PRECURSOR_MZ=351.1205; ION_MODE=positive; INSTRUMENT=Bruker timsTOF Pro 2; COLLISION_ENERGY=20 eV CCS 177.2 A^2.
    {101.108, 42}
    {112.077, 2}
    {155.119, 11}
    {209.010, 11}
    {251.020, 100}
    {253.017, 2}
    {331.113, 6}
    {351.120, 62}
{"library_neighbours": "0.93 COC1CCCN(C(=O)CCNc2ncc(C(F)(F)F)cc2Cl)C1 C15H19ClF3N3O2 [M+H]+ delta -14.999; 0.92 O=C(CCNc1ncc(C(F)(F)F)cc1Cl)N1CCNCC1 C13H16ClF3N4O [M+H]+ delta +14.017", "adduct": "[M+H]+", "formula": "C14H18ClF3N4O", "precursor_ion": "C14H19ClF3N4O+", "fragments": "331.113 C14H18ClF2N4O+; 251.020 C9H7ClF3N2O+; 209.010 C7H5ClF3N2+; 155.119 C8H15N2O+; 101.108 C5H13N2+", "neutral_losses": "FH (hydrogen fluoride) to 331.113", "groups": "amide; secondary amine; pyridine; trifluoromethyl; aryl chloride", "smiles": "C(F)(F)(F)c1cnc(NCCC(=O)N2CCCNCC2)c(Cl)c1"}
